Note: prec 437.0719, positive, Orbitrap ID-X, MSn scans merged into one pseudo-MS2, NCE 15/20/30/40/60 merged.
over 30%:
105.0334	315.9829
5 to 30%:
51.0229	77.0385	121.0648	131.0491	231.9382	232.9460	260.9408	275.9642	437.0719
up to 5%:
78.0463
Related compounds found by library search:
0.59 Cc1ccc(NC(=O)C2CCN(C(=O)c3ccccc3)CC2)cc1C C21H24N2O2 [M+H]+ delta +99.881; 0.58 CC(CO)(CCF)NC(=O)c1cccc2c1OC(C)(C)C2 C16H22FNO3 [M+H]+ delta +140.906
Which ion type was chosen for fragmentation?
[M+H]+
Formula:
C19H21IN2O2
Product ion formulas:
315.9829 C11H11INO2+, 260.9408 C8H6IO2+, 231.9382 C7H5IO+
Suggested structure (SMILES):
C(C)Oc1cc(CNCCc2ccccc2)cc(I)c1OCC#N
